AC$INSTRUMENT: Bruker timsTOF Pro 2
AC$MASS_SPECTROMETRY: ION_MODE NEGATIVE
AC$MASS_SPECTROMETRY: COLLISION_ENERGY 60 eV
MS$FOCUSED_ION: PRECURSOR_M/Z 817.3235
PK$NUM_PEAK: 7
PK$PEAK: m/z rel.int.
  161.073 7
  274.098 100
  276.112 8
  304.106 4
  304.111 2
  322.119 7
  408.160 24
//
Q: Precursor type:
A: [2M-H]-
Q: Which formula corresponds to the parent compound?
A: C22H23N3O5
Q: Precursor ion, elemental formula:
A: C44H45N6O10-
Q: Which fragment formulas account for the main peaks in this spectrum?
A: 322.119 C18H16N3O3-; 274.098 C17H12N3O-
Q: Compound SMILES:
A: COc1ccc(-c2nn(-c3ccccc3)cc2C(=O)N(C)CCC(=O)O)c(OC)c1
